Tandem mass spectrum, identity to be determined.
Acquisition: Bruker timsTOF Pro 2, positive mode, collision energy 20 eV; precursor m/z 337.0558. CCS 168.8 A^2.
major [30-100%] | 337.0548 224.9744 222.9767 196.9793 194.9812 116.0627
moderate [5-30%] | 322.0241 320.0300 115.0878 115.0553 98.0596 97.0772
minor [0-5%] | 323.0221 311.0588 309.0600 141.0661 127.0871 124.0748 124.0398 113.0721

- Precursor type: [M+H]+
- So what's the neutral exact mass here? 336.0473
- What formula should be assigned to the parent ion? C15H18BrN2O2+
- Write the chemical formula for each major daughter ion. 320.0300 C15H15BrNO2+, 222.9767 C10H8BrO+, 194.9812 C9H8Br+, 116.0627 C9H8+, 115.0878 C5H11N2O+, 115.0553 C9H7+, 98.0596 C5H8NO+, 97.0772 C5H9N2+
- Fragment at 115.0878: C5H11N2O+
- Determine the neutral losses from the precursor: H3N (ammonia) to 320.0300
- Determine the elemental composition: C15H17BrN2O2
- how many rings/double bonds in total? 8
- Functional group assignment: amide, benzene ring, pyrrolidine, aryl bromide
- Structure, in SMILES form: NC(=O)C1CCN(C(=O)C2(c3cccc(Br)c3)CC2)C1
- Name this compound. 1-[1-(3-bromophenyl)cyclopropanecarbonyl]pyrrolidine-3-carboxamide
